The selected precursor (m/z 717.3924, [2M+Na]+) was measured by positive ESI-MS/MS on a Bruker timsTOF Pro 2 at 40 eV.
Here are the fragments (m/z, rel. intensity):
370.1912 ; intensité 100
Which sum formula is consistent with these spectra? C19H26FN3O2. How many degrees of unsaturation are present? 8.
